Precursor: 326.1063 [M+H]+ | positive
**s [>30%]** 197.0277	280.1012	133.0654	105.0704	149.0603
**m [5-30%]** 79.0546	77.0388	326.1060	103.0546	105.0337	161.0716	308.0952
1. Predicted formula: C15H19NO5S
2. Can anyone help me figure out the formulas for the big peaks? 280.1012 C14H18NO3S+, 197.0277 C9H9O3S+, 133.0654 C9H9O+, 105.0704 C8H9+, 79.0546 C6H7+
3. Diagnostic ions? 77.0388 = phenyl
4. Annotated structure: CC1(C(=O)O)CCN(S(=O)(=O)c2ccc3c(c2)CCCO3)C1
5. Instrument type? Bruker timsTOF Pro 2
6. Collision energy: 20/40/60 eV combined
7. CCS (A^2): 170.8
